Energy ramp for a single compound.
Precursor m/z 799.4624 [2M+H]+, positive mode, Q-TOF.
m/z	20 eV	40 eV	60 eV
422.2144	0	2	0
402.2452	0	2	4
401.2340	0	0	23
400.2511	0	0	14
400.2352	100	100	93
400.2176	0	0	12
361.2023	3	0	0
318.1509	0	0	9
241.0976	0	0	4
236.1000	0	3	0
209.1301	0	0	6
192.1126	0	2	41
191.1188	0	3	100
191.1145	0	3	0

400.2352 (C21H30N5O3+) is most intense at low collision energy but is overtaken by 191.1188 (C11H15N2O+) at high collision energy.
{"fragments": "400.2352 C21H30N5O3+; 192.1126 C10H14N3O+; 191.1188 C11H15N2O+", "formula": "C21H29N5O3", "smiles": "Cc1cc(C(=O)N2CCC(n3ncc(C(=O)O)c3C)CC2)nn1C1CCCCC1"}
